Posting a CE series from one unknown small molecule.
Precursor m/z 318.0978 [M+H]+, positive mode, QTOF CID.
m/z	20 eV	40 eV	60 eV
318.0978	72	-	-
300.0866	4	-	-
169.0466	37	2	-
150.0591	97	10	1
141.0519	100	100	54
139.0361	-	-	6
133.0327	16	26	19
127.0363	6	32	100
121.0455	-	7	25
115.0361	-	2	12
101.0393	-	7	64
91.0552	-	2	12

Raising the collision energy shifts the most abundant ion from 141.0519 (C8H7F2+) to 127.0363 (C7H5F2+).
Fragments: 169.0466 C9H7F2O+, 150.0591 C5H12NO2S+, 141.0519 C8H7F2+, 133.0327 C5H9O2S+, 127.0363 C7H5F2+, 115.0361 C6H5F2+
Formula: C14H17F2NO3S
Smiles: O=C(CCc1ccc(F)c(F)c1)NCC1CCS(=O)(=O)C1
